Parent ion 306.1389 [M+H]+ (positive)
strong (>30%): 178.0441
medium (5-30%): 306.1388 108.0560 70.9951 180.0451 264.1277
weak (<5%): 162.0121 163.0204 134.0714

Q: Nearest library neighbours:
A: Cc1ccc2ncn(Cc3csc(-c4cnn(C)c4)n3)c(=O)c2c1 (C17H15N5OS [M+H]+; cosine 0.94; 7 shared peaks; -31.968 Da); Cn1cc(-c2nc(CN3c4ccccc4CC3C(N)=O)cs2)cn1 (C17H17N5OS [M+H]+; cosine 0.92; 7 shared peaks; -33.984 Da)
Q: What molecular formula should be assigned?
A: C14H19N5OS
Q: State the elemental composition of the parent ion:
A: C14H20N5OS+
Q: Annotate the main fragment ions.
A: 264.1277 C12H18N5S+; 178.0441 C8H8N3S+
Q: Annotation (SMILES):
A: CC(=O)N1CCN(Cc2csc(-c3cnn(C)c3)n2)CC1
Q: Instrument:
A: Bruker timsTOF Pro 2
Q: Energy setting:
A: 20/40/60 eV combined
Q: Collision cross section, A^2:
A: 172.3
